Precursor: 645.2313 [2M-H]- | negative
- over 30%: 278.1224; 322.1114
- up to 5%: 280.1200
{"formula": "C16H21NO4S", "fragments": "322.1114 C16H20NO4S-, 278.1224 C15H20NO2S-", "groups": "carboxylic acid, sulfonamide, benzene ring, piperidine", "smiles": "O=C(O)CC1CCCCN1S(=O)(=O)c1ccc2c(c1)CCC2", "instrument": "Bruker timsTOF Pro 2", "collision_energy": "40 eV", "ccs": "238.2"}
